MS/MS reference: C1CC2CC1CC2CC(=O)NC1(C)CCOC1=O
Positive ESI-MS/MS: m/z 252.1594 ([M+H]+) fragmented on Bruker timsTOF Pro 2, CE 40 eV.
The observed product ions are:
67.054 61 C5H7+
70.065 16 C4H8N+
81.070 10 C6H9+
88.076 26 C4H10NO+
95.085 40 C7H11+
99.044 7 C5H7O2+
109.101 100 C8H13+
116.070 10 C5H10NO2+
Ion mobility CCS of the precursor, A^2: 159.2
